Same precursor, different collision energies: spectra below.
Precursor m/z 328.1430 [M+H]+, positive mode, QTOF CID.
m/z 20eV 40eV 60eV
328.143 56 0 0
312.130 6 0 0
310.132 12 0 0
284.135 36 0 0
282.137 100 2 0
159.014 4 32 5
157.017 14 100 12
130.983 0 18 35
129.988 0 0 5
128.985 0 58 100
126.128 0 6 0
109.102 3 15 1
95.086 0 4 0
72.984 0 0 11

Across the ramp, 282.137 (C14H21ClN3O+) is the base peak at the low end and 128.985 (C4H2ClN2O+) at the high end.
Fragments: 310.132 C15H21ClN3O2+; 282.137 C14H21ClN3O+; 157.017 C6H6ClN2O+; 128.985 C4H2ClN2O+; 109.102 C8H13+
Formula: C15H22ClN3O3
Smiles: CCn1ncc(Cl)c1C(=O)N1CCCC(C(C)(C)C(=O)O)C1
